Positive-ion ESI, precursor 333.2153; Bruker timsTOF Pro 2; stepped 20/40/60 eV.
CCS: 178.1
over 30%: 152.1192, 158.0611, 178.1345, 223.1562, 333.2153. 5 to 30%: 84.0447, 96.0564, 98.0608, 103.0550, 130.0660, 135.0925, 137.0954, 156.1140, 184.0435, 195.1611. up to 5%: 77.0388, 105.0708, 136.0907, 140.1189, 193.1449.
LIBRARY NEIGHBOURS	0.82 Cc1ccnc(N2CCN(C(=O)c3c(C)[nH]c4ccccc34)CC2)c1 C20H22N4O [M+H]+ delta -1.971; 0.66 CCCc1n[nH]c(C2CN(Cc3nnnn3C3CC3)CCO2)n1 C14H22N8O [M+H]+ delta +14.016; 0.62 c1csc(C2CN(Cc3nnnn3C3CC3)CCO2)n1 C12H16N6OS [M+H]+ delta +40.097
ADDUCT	[M+H]+
CANDIDATE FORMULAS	C17H27F3N2O (+1.4 ppm), C15H24N8O (+2.2 ppm), C12H28N8OS (-8.0 ppm); 17 CHNOPSFCl formulas within 10 ppm
FORMULA	C15H24N8O
FRAGMENTS	223.1562 C11H19N4O+, 195.1611 C10H19N4+, 178.1345 C10H16N3+, 152.1192 C8H14N3+, 135.0925 C8H11N2+
SMILES	CC(C)(C)c1n[nH]c(C2CN(Cc3nnnn3C3CC3)CCO2)n1
